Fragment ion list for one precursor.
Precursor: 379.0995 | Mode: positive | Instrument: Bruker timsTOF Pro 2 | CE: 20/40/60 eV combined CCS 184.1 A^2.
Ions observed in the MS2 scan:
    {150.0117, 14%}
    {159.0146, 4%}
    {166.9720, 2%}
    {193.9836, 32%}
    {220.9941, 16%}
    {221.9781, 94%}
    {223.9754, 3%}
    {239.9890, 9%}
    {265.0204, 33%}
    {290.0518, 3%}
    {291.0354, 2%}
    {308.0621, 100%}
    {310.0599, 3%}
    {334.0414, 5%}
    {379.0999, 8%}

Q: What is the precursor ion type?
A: [M+H]+
Q: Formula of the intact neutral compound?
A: C17H19ClN4O2S
Q: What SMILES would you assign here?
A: c1cc(-c2nc(C(=O)N3CCN(C(=O)NCC)CC3)cs2)ccc1Cl
